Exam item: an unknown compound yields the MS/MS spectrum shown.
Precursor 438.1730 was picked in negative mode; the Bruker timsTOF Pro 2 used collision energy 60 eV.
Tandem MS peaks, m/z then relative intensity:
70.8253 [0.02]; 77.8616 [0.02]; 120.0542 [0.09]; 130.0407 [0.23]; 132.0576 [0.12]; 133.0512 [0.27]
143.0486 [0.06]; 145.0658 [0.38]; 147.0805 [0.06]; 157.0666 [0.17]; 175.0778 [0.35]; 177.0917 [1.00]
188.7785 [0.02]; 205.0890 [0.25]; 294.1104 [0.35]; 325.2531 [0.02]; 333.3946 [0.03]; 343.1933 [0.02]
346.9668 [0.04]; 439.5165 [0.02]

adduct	[M+HCOO]-
formula	C21H25F2NO4
smiles	O=C(NCC1(c2ccc3c(c2)OCO3)CCOCC1)C1CCCC2C1C2(F)F
